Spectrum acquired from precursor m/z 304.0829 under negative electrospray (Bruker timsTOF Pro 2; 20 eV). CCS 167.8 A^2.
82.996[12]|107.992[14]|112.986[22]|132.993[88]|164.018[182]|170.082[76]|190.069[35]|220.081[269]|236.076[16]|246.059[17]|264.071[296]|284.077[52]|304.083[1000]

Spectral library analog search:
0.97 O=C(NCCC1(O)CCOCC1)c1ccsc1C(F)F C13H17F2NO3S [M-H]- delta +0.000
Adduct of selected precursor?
[M-H]-
Which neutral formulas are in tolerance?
C13H17F2NO3S (+1.5 ppm), C16H19NOS2 (-2.1 ppm), C8H18ClF2N5OS (+4.3 ppm), C14H10F3N5 (+4.4 ppm), C10H17Cl2N7 (-6.8 ppm); 47 CHNOPSFCl formulas within 10 ppm
Elemental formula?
C13H17F2NO3S
Suggested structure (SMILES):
C1COCC(O)(CCNC(=O)c2ccsc2C(F)F)C1
